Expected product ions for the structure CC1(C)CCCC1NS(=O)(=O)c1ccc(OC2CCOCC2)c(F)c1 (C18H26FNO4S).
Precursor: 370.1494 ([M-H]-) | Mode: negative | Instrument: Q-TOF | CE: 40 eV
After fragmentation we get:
Big peaks [above 30% of base peak]	126.012,137.041,173.979,370.147
Mid-size peaks [5-30%]	110.017,111.025,164.052,174.060,194.112,221.121,256.046,285.083
